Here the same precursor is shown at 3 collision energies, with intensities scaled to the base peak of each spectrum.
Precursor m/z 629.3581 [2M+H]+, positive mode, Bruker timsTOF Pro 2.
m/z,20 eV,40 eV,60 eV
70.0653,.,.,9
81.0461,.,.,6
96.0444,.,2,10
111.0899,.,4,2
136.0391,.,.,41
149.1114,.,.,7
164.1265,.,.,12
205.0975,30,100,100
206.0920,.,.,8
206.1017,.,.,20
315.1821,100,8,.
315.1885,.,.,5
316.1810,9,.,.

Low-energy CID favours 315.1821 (C17H23N4O2+), whereas high-energy CID favours 205.0975 (C11H13N2O2+).
{"fragments": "315.1821 C17H23N4O2+; 205.0975 C11H13N2O2+; 136.0391 C7H6NO2+", "formula": "C17H22N4O2", "smiles": "Cc1nn(C)c(C)c1C1CCCN1C(=O)c1cc(C2CC2)on1"}
